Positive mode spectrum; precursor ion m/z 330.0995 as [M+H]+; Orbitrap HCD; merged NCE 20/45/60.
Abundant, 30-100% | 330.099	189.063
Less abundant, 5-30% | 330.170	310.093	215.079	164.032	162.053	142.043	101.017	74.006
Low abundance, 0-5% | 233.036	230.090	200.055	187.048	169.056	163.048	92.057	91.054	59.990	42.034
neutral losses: FH (hydrogen fluoride) to 310.093
formula: C13H14F3N5S
smiles: Cc1nsc(N2CCN(c3ccc(C(F)(F)F)cn3)CC2)n1
